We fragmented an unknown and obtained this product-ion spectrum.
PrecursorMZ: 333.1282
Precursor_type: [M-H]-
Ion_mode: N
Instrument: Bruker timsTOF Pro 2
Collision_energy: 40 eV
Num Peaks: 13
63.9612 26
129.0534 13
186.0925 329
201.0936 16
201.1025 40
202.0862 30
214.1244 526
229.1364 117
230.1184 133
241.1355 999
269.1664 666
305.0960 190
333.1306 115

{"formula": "C17H22N2O3S", "smiles": "C1CCC12CCN(C(=O)c1ccc(S(=O)(=O)NCC=C)cc1)C2"}
